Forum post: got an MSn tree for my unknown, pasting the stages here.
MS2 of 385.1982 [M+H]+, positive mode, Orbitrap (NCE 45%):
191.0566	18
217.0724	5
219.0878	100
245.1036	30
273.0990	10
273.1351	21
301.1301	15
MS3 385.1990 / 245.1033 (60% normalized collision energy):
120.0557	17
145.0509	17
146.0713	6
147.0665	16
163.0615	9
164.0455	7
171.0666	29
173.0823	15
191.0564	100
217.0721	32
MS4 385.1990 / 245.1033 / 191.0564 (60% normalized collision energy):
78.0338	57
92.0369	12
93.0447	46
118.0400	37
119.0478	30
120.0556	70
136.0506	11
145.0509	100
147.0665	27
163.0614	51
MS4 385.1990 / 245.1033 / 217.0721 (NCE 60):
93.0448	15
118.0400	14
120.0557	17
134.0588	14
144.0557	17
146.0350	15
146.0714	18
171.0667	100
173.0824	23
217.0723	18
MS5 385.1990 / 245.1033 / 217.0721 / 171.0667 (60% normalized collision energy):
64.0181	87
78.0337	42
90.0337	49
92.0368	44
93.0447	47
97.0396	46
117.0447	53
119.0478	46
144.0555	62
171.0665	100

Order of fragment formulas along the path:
C19H25N6O3+, minus C7H12N2O gives C12H13N4O2+, minus C4H6 gives C8H7N4O2+
C19H25N6O3+, minus C7H12N2O gives C12H13N4O2+, minus C2H4 gives C10H9N4O2+, minus CH2O2 gives C9H7N4+
1. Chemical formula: C19H24N6O3
2. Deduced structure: CCn1c(N2CCC(c3nc(C(C)C)no3)CC2)nc2cc(C(=O)O)cnc21
3. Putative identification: 3-ethyl-2-{4-[3-(propan-2-yl)-1,2,4-oxadiazol-5-yl]piperidin-1-yl}-3H-imidazo[4,5-b]pyridine-6-carboxylic acid
